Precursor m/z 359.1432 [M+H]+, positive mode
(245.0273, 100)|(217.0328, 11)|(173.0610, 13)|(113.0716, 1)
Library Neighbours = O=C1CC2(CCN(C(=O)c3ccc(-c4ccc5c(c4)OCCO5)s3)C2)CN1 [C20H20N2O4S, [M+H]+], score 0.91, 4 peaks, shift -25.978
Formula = C19H22N2O3S
Groups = amide, tertiary amine, benzene ring, thiophene
Smiles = CN1CCCN(C(=O)c2ccc(-c3ccc4c(c3)OCCO4)s2)CC1
Instrument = Bruker timsTOF Pro 2
Collision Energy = 40 eV
Ccs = 191.8
